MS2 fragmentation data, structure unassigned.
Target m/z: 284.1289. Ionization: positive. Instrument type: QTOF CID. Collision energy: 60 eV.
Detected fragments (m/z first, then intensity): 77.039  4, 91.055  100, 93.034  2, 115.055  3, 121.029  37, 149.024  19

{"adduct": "[M+H]+", "formula": "C17H17NO3", "smiles": "O=C(NCCCc1ccccc1)c1ccc2c(c1)OCO2"}
